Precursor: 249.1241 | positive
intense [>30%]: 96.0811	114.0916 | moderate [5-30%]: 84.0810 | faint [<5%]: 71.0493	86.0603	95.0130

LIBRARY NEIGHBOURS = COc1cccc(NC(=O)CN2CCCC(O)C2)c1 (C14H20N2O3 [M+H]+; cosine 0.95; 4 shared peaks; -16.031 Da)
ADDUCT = [M+H]+
NEUTRAL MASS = 248.1161
CANDIDATE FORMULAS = C10H17FN2O4 (-1.7 ppm), C13H16N2O3 (+2.9 ppm), C11H21O4P (-3.7 ppm), C7H17N6O2P (+7.1 ppm); 10 CHNOPSFCl formulas within 10 ppm
FORMULA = C13H16N2O3
GROUPS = alcohol; tertiary amine; piperidine; furan
SMILES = C1CCN(Cc2cc(-c3ccco3)on2)CC1O
INSTRUMENT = Bruker timsTOF Pro 2
COLLISION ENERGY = 40 eV
CCS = 157.3
